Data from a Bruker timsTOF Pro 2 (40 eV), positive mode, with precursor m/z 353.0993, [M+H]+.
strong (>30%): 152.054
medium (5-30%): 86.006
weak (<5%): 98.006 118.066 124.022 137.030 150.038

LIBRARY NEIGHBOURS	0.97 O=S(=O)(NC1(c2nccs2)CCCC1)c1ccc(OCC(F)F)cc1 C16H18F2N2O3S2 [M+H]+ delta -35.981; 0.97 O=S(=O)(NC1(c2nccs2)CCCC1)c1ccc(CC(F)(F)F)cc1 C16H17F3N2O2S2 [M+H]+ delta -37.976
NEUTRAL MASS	352.0915
FORMULA	C16H20N2O3S2
SMILES	c1cnc(C2(NS(=O)(=O)c3cccc(COC)c3)CCCC2)s1
NAME	3-(methoxymethyl)-N-[1-(1,3-thiazol-2-yl)cyclopentyl]benzene-1-sulfonamide
